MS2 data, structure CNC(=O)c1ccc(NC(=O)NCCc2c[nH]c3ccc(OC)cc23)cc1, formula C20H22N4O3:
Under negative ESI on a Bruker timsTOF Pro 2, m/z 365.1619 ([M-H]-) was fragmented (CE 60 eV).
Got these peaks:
m/z|Abund [%]
92.0513|100.0
117.0454|2.5
144.0456|67.4
149.0713|12.5
174.0801|23.1
CCS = 184.3
